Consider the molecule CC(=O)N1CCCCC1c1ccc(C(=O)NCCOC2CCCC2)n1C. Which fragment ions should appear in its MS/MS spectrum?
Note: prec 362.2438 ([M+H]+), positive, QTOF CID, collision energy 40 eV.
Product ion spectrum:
major, >30% at m/z 84.082 [C5H10N+].
moderate, 5-30% at m/z 108.044 [C6H6NO+], 126.090 [C7H12NO+], 233.131.
minor, <5% at m/z 70.064 [C4H8N+], 82.065 [C5H8N+], 112.076 [C6H10NO+], 148.078, 151.087 [C8H11N2O+], 152.070 [C8H10NO2+], 152.093 [C8H12N2O+], 233.123.
